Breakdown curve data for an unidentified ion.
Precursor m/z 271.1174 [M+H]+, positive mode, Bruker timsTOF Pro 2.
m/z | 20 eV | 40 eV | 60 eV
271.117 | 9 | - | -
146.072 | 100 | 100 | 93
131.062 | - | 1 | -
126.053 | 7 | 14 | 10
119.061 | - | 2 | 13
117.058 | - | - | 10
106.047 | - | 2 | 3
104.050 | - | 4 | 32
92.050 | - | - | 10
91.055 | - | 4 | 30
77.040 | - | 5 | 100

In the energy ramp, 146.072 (C8H8N3+) starts as the base peak and 77.040 (C6H5+) ends as it.
Q: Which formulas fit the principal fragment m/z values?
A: 146.072 C8H8N3+, 126.053 C4H7F3N+, 77.040 C6H5+
Q: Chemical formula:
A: C12H13F3N4
Q: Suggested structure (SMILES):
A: FC(F)(F)CCNCc1nncn1-c1ccccc1
